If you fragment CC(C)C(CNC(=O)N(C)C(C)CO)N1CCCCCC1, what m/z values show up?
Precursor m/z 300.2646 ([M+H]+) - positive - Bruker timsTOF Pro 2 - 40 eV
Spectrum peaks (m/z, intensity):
# high (over 30%)
90.0919, 116.0710
# mid (5 to 30%)
72.0815, 88.0762, 100.1127, 201.1604, 211.1807
# low (up to 5%)
86.0970, 112.1126
